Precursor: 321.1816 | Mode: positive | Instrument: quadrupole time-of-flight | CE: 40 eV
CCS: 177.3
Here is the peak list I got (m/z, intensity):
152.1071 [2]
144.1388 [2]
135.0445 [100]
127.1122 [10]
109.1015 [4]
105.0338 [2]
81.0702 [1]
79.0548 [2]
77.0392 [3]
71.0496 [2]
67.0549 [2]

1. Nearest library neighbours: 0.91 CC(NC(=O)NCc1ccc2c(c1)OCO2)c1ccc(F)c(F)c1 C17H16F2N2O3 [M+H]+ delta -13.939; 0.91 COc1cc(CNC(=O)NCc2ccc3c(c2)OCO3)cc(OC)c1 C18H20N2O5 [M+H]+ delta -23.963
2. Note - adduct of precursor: [M+H]+
3. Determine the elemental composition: C17H24N2O4
4. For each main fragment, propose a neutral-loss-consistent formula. 135.0445 C8H7O2+; 127.1122 C8H15O+; 109.1015 C8H13+
5. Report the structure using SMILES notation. N(CCCC1CCCCO1)C(=O)NCc1ccc2c(c1)OCO2
6. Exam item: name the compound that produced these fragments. 3-[(1,3-dioxaindan-5-yl)methyl]-1-[3-(oxan-2-yl)propyl]urea
